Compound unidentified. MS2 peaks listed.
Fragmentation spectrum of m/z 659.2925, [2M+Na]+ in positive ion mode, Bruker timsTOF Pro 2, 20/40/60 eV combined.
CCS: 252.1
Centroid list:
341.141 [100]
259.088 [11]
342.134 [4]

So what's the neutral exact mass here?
318.1514
Formula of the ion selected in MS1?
C32H44N8NaO2S2+
Exercise: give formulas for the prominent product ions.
341.141 C16H22N4NaOS+; 259.088 C12H16N2NaOS+
What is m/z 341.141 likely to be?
C16H22N4NaOS+
Elemental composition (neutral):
C16H22N4OS
Number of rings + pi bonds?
8
Functional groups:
amide, pyrazole, thiazole
Compound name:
3-(4-methyl-1H-pyrazol-1-yl)-N-[1-(4,5,6,7-tetrahydro-1,3-benzothiazol-2-yl)ethyl]propanamide
SMILES:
Cc1cnn(CCC(=O)NC(C)c2nc3c(s2)CCCC3)c1
